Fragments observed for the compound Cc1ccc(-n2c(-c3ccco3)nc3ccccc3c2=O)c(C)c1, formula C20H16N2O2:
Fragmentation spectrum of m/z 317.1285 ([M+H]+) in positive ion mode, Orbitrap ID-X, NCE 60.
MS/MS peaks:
79.054;0.210
95.012;0.082
103.054;0.121
105.069;0.387
143.085;0.083
154.065;0.092
155.072;0.244
158.060;0.086
170.096;0.957
180.081;0.230
183.068;0.374
198.091;1.000
213.066;0.217
234.079;0.617
249.102;0.276
273.102;0.154
274.110;0.163
288.126;0.101
289.133;0.124
317.129;0.239
